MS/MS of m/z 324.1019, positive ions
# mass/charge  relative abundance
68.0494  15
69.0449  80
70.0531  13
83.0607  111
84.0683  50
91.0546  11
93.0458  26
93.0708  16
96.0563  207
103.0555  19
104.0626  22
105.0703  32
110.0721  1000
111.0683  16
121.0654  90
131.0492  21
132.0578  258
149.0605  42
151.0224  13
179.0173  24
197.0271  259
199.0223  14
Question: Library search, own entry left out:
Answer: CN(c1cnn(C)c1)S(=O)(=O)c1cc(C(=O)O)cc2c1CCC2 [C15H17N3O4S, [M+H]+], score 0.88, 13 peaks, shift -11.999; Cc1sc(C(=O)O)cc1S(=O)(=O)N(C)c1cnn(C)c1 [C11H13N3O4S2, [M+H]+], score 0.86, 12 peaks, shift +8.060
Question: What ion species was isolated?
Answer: [M+H]+
Question: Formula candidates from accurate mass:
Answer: C10H20ClF2NO6 (-0.3 ppm), C14H14F5NO2 (+0.5 ppm), C14H17N3O4S (+2.0 ppm), C12H14FN7OS (-5.7 ppm), C14H20ClF2NOS (+7.4 ppm); 65 CHNOPSFCl formulas within 10 ppm
Question: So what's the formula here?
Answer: C14H17N3O4S
Question: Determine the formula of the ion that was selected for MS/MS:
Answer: C14H18N3O4S+
Question: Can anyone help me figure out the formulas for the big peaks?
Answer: 197.0271 C9H9O3S+, 149.0605 C9H9O2+, 132.0578 C4H10N3S+, 121.0654 C8H9O+, 110.0721 C5H8N3+, 96.0563 C4H6N3+, 83.0607 C4H7N2+, 69.0449 C3H5N2+
Question: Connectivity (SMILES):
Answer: CCc1ccc(S(=O)(=O)N(C)c2cnn(C)c2)cc1C(=O)O
Question: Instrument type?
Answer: Bruker timsTOF Pro 2
Question: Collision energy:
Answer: 40 eV
Question: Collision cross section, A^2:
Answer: 171.6
